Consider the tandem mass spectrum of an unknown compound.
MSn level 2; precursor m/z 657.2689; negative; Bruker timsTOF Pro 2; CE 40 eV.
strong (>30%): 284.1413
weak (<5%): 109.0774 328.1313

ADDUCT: [2M-H]-
FORMULA: C17H19N3O4
SMILES: C1Cc2cc(C(NC(=O)c3cc(CCC)n[nH]3)C(=O)O)ccc2O1
